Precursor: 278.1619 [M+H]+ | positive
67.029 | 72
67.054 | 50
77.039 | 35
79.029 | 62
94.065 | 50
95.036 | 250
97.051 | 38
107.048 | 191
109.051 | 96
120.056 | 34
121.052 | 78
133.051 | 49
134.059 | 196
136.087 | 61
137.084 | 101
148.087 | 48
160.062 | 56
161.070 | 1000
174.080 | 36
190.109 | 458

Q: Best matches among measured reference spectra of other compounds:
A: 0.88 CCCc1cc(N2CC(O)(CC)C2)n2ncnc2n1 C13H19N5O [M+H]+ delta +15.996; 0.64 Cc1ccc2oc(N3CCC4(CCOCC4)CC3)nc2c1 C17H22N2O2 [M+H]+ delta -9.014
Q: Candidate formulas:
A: C13H19N5O2 (+2.7 ppm), C11H24N3O3P (-3.3 ppm), C12H24ClN3O2 (-3.9 ppm), C8H19F4N5O (+7.4 ppm), C12H23NO6 (+7.5 ppm); 9 CHNOPSFCl formulas within 10 ppm
Q: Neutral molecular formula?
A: C13H19N5O2
Q: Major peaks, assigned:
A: 190.109 C9H12N5+; 160.062 C7H6N5+; 121.052 C5H5N4+
Q: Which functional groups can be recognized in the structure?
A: carboxylic acid; pyrimidine
Q: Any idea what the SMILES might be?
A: CCCc1cc(N(CCC)CC(=O)O)n2ncnc2n1
Q: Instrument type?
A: Bruker timsTOF Pro 2
Q: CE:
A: 60 eV
Q: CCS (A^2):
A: 164.6
